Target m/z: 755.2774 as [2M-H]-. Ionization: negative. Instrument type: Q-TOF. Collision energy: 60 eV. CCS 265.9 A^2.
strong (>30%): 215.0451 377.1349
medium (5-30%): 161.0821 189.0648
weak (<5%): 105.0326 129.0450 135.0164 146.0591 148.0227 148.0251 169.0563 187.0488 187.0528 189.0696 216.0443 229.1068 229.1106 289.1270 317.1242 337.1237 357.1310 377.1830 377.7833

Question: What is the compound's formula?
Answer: C17H17F3N6O
Question: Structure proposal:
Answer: Cc1nn(C)c2ncc(NC(=O)C3CCn4c(cnc4C(F)(F)F)C3)cc12
